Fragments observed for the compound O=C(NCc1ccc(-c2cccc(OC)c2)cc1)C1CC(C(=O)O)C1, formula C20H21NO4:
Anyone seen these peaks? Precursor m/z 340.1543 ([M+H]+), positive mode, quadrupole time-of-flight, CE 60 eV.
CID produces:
| ProductMz | INTENSITY | Annotation |
| :--- | :--- | :--- |
| 154.0779 | 100 | C12H10+ |
| 197.0964 | 39 | C14H13O+ |
| 153.0700 | 18 | C12H9+ |
| 165.0704 | 8 | C13H9+ |
| 182.0728 | 8 | C13H10O+ |
| 152.0623 | 5 | C12H8+ |
| 181.0651 | 3 | C13H9O+ |
| 128.0628 | 3 |  |
| 167.0852 | 3 | C13H11+ |
Ion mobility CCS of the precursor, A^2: 195.3
